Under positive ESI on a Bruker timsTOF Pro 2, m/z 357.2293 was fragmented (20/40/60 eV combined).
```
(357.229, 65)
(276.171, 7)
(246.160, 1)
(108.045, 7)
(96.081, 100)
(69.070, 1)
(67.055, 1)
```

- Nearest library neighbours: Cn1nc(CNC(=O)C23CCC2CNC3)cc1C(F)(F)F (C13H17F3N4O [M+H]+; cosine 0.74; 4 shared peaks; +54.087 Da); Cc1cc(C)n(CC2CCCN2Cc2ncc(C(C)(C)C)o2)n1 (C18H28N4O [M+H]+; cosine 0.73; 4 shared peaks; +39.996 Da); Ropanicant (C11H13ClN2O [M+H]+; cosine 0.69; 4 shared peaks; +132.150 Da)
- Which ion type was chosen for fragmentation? [M+H]+
- Possible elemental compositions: C14H34Cl2N6 (-0.5 ppm), C20H28N4O2 (+2.2 ppm), C15H28F4N4O (+5.9 ppm), C16H34ClFN2O3 (-6.1 ppm); 35 CHNOPSFCl formulas within 10 ppm
- Formula: C20H28N4O2
- Assign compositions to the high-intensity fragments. 276.171 C15H22N3O2+; 108.045 C6H6NO+; 96.081 C6H10N+
- Neutral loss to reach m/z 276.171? C5H7N
- Structure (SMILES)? Cn1cccc1C(=O)NCC1CC2(CC2)CN1C(=O)CN1CC2CC2C1
